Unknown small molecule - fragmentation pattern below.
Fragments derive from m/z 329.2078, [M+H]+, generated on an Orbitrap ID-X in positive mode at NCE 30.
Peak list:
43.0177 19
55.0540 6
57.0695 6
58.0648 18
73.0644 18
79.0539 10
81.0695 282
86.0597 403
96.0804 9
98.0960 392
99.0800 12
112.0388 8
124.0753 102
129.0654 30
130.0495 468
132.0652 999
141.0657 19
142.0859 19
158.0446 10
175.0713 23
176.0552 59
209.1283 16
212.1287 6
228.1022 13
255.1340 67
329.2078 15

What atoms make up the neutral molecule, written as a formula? C16H28N2O5
Detected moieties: carboxylic acid, urea, morpholine
Predicted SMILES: CCCCOC1CC(NC(=O)N2CCOC(C(=O)O)C2)C1(C)C
